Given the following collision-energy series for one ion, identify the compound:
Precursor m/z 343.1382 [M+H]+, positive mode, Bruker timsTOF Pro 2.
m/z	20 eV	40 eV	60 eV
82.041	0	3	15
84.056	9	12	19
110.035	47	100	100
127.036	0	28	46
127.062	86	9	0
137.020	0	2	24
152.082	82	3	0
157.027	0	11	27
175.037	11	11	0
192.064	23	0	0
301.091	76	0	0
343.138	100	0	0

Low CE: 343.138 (C15H18F3N4O2+) most intense. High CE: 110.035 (C4H4N3O+) most intense.
Major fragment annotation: 301.091 C12H12F3N4O2+; 192.064 C8H9F3NO+; 175.037 C8H6F3O+; 157.027 C8H4F3+; 152.082 C7H10N3O+; 110.035 C4H4N3O+; 84.056 C3H6N3+
From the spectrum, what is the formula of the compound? C15H17F3N4O2
Assigned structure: CC(C)n1nccc1NC(=O)NC(CO)c1cc(F)c(F)c(F)c1
